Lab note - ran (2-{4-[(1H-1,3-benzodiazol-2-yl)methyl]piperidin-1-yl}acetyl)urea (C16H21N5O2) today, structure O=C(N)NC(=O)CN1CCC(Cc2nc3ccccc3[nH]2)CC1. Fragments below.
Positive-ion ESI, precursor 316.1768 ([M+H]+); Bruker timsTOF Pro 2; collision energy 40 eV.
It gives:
96.081 [100], 110.097 [8], 132.069 [7], 133.077 [5], 171.092 [5], 185.108 [8], 199.124 [32], 228.151 [15]
